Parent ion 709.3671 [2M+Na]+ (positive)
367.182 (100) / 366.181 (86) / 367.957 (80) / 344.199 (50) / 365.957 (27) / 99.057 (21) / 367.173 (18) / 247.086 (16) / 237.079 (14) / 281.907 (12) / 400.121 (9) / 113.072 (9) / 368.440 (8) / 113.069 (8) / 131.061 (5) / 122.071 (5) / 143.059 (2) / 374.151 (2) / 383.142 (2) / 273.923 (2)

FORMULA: C19H25N3O3
FRAGMENTS: 131.061 C8H7N2+
SMILES: c1(NCC(=O)NC(C2CC2)C2(CO)CCOCC2)ccc(C#N)cc1
INSTRUMENT: Bruker timsTOF Pro 2
COLLISION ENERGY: 20/40/60 eV combined
CCS: 256.8
